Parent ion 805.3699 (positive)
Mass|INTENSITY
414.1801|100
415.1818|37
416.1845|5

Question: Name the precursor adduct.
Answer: [2M+Na]+
Question: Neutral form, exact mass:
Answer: 391.1896
Question: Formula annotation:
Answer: C23H25N3O3
Question: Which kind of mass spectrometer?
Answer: Bruker timsTOF Pro 2
Question: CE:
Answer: 20 eV
Question: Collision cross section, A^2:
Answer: 288.5
